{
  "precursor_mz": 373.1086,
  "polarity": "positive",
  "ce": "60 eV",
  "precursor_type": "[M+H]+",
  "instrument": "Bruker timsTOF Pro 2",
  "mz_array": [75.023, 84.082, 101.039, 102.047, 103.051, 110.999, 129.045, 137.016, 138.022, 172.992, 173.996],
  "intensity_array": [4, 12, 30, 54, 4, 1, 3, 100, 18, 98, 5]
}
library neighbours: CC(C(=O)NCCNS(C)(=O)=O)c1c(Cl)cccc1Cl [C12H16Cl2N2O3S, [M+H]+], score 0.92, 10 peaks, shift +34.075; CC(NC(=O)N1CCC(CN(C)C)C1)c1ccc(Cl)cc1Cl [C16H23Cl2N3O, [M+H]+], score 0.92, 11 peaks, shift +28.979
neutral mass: 372.1007
candidate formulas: C17H22Cl2N2O3 (+1.5 ppm), C14H18F2N6S2 (+2.9 ppm), C8H20F4N6O2S2 (-3.2 ppm), C23H17ClN2O (-4.3 ppm); 139 CHNOPSFCl formulas within 10 ppm
formula: C17H22Cl2N2O3
fragments: 172.992 C8H7Cl2+, 137.016 C8H6Cl+, 102.047 C8H6+
diagnostic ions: 84.082 = tetrahydropyridinium (piperidine type)
groups: carboxylic acid; amide; tertiary amine; benzene ring; piperidine; aryl chloride
smiles: CC(C(=O)N1CCC(N(C)CC(=O)O)CC1)c1c(Cl)cccc1Cl
